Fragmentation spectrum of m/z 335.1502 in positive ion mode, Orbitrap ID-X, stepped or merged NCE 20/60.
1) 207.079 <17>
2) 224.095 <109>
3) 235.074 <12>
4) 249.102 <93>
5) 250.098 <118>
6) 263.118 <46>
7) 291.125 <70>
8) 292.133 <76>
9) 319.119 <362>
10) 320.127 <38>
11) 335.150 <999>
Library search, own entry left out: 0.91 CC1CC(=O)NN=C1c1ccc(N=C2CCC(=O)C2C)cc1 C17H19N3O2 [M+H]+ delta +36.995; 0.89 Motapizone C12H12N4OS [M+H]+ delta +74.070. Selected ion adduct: [M+H]+. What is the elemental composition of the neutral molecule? C19H18N4O2. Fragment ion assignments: 319.119 C18H15N4O2+; 291.125 C17H15N4O+; 263.118 C17H15N2O+; 250.098 C15H12N3O+; 224.095 C14H12N2O+. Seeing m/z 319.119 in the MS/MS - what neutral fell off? CH4. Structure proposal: COc1ccc(-c2nc3ccc(C4=NNC(=O)CC4C)cc3[nH]2)cc1. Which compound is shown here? pimobendan.
